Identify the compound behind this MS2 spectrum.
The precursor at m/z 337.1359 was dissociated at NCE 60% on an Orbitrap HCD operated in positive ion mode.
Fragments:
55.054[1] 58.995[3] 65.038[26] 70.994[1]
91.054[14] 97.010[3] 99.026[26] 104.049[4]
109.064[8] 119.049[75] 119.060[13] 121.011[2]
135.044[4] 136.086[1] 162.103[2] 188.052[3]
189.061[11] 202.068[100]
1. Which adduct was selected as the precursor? [M+H]+
2. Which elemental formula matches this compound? C20H20N2OS
3. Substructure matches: amide, benzene ring, thiazole
4. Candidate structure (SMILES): c1cc(C(=O)NCCc2sc(-c3ccccc3)nc2C)ccc1C
